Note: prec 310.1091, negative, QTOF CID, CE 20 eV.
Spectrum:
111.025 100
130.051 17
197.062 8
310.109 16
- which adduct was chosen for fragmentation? [M-H]-
- Formulas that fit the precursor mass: C15H18FNO5 (-1.7 ppm), C11H14F5N5 (-1.8 ppm), C12H26NO2PS2 (+6.8 ppm), C11H19F6NS (+6.9 ppm), C11H14FN7O3 (+6.9 ppm); 43 CHNOPSFCl formulas within 10 ppm
- Elemental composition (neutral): C15H18FNO5
- Loss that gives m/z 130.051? C10H9FO2
- Key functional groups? carboxylic acid; amide; benzene ring; morpholine; aryl fluoride
- Report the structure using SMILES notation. O=C(O)C1COCCN1C(=O)CCCOc1ccc(F)cc1
